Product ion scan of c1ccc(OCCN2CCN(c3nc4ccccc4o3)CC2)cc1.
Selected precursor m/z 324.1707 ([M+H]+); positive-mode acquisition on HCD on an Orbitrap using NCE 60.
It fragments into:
strong (>30%): 161.071 [C9H9N2O+] 70.065 [C4H8N+] 135.055 [C7H7N2O+]
medium (5-30%): 187.087 [C11H11N2O+] 96.081 [C6H10N+] 134.060 [C8H8NO+] 68.049 [C4H6N+] 121.065 [C8H9O+] 120.044 [C7H6NO+] 93.070 [C7H9+] 91.054 [C7H7+] 42.034 [C2H4N+]
